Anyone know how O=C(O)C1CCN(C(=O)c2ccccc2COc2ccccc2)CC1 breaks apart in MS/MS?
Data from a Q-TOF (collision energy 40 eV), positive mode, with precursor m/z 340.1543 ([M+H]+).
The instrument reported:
119.0495 100 (C8H7O+); 246.1130 68 (C14H16NO3+); 146.0603 51 (C9H8NO+); 91.0548 35 (C7H7+); 211.0757 14 (C14H11O2+); 165.0700 9 (C13H9+); 183.0805 9 (C13H11O+); 155.0860 6 (C12H11+); 193.0652 6 (C14H9O+); 134.0605 6 (C8H8NO+)
Collision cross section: 182.3
